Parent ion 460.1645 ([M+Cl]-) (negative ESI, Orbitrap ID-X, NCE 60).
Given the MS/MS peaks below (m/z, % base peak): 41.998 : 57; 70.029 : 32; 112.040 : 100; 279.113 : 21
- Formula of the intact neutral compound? C23H27N3O5
- Best-matching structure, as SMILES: CC(C)(C)OC(=O)NCCCC#Cc1cccc2c1CN(C1CCC(=O)NC1=O)C2=O
- Annotated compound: tert-Butyl (5-(2-(2,6-dioxopiperidin-3-yl)-1-oxoisoindolin-4-yl)pent-4-yn-1-yl)carbamate
